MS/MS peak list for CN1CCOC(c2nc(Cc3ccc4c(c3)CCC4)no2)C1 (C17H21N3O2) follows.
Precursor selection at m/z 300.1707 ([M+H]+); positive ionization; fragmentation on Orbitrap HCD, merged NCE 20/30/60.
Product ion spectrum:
MZ	131.0854	300.1713	91.0539	100.0755	116.0617	70.0648	129.0696	173.1074	72.0805	115.0539	145.0757
I	100	33	29	21	10	10	7	7	4	3	2
